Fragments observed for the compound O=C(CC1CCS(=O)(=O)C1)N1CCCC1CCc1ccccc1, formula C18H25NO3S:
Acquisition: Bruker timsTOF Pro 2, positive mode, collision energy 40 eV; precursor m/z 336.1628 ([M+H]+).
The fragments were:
tall (over 30%) | 91.055, 133.032, 161.027, 176.144, 242.154
medium (5 to 30%) | 117.070, 138.092, 139.100, 166.123, 167.131, 270.186
